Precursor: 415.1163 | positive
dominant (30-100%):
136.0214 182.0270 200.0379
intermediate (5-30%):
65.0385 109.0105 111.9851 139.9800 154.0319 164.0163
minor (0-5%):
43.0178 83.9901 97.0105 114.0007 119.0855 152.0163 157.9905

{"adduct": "[M+NH4]+", "formula": "C17H19NO8S", "fragments": "200.0379 C8H10NO3S+; 182.0270 C8H8NO2S+; 136.0214 C7H6NS+", "groups": "ester, lactam, alcohol, thioether", "smiles": "Cc1oc(=O)oc1COC(=O)C1=C(C2CCCO2)SC2C(C(C)O)C(=O)N12", "name": "Faropenem daloxate", "instrument": "Orbitrap ID-X, MSn scans merged into one pseudo-MS2", "collision_energy": "merged NCE 15/20/40/60"}
